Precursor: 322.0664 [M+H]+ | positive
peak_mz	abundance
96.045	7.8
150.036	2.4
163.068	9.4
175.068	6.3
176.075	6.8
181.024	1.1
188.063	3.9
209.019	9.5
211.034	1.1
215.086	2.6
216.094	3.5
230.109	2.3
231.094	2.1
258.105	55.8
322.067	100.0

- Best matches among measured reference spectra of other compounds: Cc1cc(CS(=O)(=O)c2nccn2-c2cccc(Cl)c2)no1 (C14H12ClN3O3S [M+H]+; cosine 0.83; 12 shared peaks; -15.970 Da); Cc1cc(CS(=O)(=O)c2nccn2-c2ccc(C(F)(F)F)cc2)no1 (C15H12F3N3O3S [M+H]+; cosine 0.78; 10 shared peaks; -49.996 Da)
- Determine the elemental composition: C14H12FN3O3S
- Which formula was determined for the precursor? C14H13FN3O3S+
- Annotation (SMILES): Cc1cc(CS(=O)(=O)c2nccn2-c2cccc(F)c2)no1
- Which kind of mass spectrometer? Bruker timsTOF Pro 2
- Energy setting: 20 eV
- CCS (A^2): 165.2
